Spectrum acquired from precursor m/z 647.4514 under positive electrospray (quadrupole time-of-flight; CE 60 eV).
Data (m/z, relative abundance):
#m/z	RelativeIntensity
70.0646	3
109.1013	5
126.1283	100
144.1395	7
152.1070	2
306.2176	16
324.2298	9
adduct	[2M+H]+
neutral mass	323.2209
formula	C17H29N3O3
fragments	324.2298 C17H30N3O3+, 306.2176 C17H28N3O2+, 126.1283 C8H16N+
smiles	Cc1noc(C)c1CCCNC(=O)N1CC(C)(C)OC(C)(C)C1
